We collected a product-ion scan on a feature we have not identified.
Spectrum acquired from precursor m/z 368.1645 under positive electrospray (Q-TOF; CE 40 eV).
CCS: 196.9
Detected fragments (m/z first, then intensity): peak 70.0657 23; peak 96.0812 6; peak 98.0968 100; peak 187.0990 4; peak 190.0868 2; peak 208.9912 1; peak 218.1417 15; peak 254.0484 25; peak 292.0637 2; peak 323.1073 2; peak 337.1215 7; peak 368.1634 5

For [M+H]+ the neutral molecule weighs 368.1645 - 1.0073 = 367.1572.
How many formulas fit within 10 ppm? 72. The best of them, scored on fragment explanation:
C16H23FN5O2P -0.3 ppm, 99%
C17H25N3O4S +1.8 ppm, 100%
C18H21N7S -1.9 ppm, 100%
C20H22ClN5 +2.3 ppm, 99%
C17H25N3O4S and C18H21N7S tie on the fragments. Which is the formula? C17H25N3O4S (+1.8 ppm, RDBE 7).
Subformula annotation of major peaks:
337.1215 C16H21N2O4S+, loss of methylamine (CH5N)
254.0484 C11H12NO4S+, loss of C6H14N2
218.1417 C13H18N2O+, loss of C4H8NO3S
98.0968 C6H12N+, loss of C11H14N2O4S
70.0657 C4H8N+, loss of C13H18N2O4S
Interpreted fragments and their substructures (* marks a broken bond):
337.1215 *CCC(CC*)NC(=O)c1ccc(S(=O)(=O)CC(=O)N(C)C)cc1
254.0484 *C(=O)c1ccc(S(=O)(=O)CC(=O)N(C)C)cc1
218.1417 *c1ccc(C(=O)NC2CCN(C)CC2)cc1
98.0968 *C1CCN(C)CC1
Top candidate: 4-[(dimethylcarbamoyl)methanesulfonyl]-N-(1-methylpiperidin-4-yl)benzamide, C17H25N3O4S, SMILES CN1CCC(NC(=O)c2ccc(S(=O)(=O)CC(=O)N(C)C)cc2)CC1
